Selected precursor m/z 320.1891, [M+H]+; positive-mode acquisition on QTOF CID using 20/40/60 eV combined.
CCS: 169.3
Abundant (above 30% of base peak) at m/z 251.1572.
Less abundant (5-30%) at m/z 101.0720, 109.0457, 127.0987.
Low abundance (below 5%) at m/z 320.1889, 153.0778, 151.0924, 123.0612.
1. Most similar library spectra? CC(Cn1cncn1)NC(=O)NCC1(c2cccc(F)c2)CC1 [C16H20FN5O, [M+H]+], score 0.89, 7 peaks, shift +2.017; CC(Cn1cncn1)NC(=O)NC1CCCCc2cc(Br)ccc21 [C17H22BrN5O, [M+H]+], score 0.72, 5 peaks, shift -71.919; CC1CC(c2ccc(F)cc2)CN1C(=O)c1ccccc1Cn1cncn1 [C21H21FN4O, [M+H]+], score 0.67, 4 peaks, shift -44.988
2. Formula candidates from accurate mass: C15H29NO4S (+0.3 ppm), C18H26ClN3 (+0.9 ppm), C16H22FN5O (+3.1 ppm), C10H24F3N5O3 (-4.1 ppm), C15H30ClN3S (-9.6 ppm); 17 CHNOPSFCl formulas within 10 ppm
3. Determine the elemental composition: C16H22FN5O
4. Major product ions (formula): 251.1572 C14H20FN2O+; 127.0987 C5H11N4+; 109.0457 C7H6F+; 101.0720 C4H9N2O+
5. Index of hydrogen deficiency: 8
6. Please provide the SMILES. CC(Cn1cncn1)NC(=O)NCC(C)(C)c1ccc(F)cc1
